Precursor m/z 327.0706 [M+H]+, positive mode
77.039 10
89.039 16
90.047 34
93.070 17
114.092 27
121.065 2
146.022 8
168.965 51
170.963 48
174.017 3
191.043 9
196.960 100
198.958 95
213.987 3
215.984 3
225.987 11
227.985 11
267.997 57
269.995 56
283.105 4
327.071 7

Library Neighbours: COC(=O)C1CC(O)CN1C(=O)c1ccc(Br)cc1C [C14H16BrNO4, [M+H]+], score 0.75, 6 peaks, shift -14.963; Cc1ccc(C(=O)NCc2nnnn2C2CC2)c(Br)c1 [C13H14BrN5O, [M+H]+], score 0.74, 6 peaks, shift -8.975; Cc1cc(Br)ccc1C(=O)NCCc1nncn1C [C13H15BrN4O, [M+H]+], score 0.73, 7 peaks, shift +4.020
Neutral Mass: 326.0630
Formula: C14H19BrN2O2
Diagnostic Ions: 77.039 = phenyl
Smiles: C(=O)(NCCC(=O)NCCC)c1cc(C)cc(Br)c1
Instrument: Bruker timsTOF Pro 2
Collision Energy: 20/40/60 eV combined
Ccs: 175.8
